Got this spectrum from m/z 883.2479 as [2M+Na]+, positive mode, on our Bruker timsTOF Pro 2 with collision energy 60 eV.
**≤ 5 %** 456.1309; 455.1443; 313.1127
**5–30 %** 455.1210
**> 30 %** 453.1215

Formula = C22H23ClN2O5
Smiles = COc1ccc(OC)c(C2CCCN2C(=O)CN2C(=O)COc3ccc(Cl)cc32)c1
Name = 6-chloro-4-{2-[2-(2,5-dimethoxyphenyl)pyrrolidin-1-yl]-2-oxoethyl}-3,4-dihydro-2H-1,4-benzoxazin-3-one
